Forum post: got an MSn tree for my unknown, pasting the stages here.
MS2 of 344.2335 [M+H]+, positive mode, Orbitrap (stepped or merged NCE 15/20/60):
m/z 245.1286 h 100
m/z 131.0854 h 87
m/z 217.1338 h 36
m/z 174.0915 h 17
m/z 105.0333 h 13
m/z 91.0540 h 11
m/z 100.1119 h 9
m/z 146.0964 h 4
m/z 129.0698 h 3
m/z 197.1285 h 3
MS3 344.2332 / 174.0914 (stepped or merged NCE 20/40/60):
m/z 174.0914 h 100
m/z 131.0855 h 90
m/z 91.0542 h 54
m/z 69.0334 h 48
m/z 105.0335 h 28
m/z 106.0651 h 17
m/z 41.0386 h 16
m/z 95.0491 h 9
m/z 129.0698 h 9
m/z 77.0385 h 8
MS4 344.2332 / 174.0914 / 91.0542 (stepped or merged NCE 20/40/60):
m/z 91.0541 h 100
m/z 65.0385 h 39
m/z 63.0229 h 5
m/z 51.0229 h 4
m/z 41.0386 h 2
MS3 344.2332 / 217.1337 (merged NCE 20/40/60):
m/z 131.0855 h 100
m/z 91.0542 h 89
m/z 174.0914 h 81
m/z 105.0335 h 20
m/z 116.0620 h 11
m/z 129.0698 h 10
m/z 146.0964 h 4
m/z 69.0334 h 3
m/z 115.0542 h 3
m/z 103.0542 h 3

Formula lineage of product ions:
C20H30N3O2+, minus C9H18N2O gives C11H12NO+, minus C4H5NO gives C7H7+
C20H30N3O2+, minus C7H13NO gives C13H17N2O+
{"formula": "C20H29N3O2", "smiles": "CC(NC(=O)N1CCCC1c1ccccc1)C(=O)N1CCCCC1C"}
